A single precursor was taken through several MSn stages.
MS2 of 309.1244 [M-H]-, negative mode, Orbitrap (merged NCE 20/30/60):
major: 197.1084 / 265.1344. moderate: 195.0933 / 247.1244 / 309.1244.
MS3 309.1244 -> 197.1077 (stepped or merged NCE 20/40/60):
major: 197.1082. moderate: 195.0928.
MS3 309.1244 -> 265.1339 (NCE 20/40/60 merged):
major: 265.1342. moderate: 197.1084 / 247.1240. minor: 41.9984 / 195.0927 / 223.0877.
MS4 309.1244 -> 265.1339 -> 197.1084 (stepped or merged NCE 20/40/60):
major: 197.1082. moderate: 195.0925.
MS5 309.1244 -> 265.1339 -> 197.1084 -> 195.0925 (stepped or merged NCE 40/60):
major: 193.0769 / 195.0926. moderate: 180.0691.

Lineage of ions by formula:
C18H17N2O3- -(C5H4O3)-> C13H13N2-
C18H17N2O3- -(CO2)-> C17H17N2O- -(C4H4O)-> C13H13N2- -(H2)-> C13H11N2-
1. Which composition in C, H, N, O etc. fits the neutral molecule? C18H18N2O3
2. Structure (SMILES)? Cc1ccc(Cc2ccccn2)cc1NC(=O)C1(C(=O)O)CC1
